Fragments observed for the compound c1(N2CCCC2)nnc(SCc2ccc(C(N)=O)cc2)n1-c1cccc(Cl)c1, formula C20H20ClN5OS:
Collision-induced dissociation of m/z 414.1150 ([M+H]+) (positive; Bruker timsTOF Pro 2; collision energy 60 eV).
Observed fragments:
strong (>30%): 106.066 207.069
medium (5-30%): 70.066 116.015 127.008 134.061 165.022 169.054 225.012 251.016 252.023 279.047
Collision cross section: 191.5
